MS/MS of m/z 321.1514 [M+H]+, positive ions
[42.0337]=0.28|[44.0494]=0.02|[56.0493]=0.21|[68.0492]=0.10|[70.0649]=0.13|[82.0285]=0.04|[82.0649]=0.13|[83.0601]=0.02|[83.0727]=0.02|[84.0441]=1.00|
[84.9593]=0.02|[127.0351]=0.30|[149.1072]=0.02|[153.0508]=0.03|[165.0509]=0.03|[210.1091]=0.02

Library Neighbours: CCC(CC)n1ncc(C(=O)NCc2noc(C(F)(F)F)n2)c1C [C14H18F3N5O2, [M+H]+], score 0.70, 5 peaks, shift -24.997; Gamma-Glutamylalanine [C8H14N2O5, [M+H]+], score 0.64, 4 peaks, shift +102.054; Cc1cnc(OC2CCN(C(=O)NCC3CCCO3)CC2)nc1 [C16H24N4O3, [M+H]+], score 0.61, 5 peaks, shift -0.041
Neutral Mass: 320.1449
Formula: C16H18F2N4O
Fragments: 127.0351 C7H5F2+, 84.0441 C4H6NO+, 70.0649 C4H8N+, 56.0493 C3H6N+, 42.0337 C2H4N+
Groups: amide, benzene ring, piperidine, aryl fluoride
Smiles: Cn1cc(C(=O)N2CCC(Cc3ccc(F)c(F)c3)CC2)nn1
Instrument: Orbitrap ID-X
Collision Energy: NCE 60
